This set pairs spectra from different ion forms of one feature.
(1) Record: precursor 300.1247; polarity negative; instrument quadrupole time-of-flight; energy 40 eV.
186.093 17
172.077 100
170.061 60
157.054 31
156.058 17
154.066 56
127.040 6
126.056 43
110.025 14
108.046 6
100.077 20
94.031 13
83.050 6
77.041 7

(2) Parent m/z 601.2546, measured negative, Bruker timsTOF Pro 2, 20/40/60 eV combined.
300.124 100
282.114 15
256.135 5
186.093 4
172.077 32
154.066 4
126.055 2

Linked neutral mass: 301.1320 from 300.1247 as [M-H]-, 301.1309 from 601.2546 as [2M-H]-
Question: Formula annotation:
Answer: C17H19NO4
Question: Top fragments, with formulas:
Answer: from the [M-H]- precursor, 172.077 C11H10NO-, 170.061 C11H8NO-, 154.066 C11H8N-, 126.056 C6H8NO2-, 100.077 C5H10NO-
Question: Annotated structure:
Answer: CC(C)(CC(=O)NC(c1ccccc1)c1ccco1)C(=O)O
